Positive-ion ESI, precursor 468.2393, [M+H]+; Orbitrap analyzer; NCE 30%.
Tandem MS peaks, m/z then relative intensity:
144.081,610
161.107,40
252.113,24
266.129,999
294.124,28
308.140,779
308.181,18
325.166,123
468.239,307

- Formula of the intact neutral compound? C28H29N5O2
- Known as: N-[2-(1H-INDOL-3-YL)ETHYL]-3-{6-METHOXY-3,4-DIMETHYL-1-PHENYL-1H-PYRAZOLO[3,4-B]PYRIDIN-5-YL}PROPANAMIDE
- Predicted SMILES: COc1nc2c(c(C)nn2-c2ccccc2)c(C)c1CCC(=O)NCCc1c[nH]c2ccccc12
